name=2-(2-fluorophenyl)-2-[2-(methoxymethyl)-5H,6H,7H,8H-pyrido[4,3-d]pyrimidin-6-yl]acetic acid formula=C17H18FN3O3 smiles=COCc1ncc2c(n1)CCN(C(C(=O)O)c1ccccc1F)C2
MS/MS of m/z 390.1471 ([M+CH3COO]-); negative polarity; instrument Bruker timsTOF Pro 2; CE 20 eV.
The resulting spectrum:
* '89.024' '17'
* '159.038' '7'
* '159.046' '7'
* '300.118' '100'
Ion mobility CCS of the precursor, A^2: 194.4
